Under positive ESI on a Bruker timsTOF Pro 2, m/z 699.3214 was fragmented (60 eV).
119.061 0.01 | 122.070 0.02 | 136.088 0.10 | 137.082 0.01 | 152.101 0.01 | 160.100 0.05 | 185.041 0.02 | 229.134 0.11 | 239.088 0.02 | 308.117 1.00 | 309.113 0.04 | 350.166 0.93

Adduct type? [2M+H]+. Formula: C16H23N5O2S. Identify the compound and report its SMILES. CC(C)n1cnnc1C1CCCN(c2ccc(S(C)(=O)=O)cn2)C1.
